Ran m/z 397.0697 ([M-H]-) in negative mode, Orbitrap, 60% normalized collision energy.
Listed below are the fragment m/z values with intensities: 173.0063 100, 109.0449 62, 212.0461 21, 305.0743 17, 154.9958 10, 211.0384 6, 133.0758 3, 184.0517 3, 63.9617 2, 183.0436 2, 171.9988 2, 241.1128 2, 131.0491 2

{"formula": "C17H19FN2O4S2", "rdbe": "9", "smiles": "Cc1ccc(N2CCCS2(=O)=O)cc1NS(=O)(=O)c1ccc(F)cc1C"}
